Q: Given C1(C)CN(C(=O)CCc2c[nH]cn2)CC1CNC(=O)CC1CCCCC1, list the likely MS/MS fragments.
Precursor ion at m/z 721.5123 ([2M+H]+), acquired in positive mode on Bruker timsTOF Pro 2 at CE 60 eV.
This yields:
115.1210, 6%
123.0575, 26%
238.1721, 6%
239.2124, 100%
240.2277, 4%
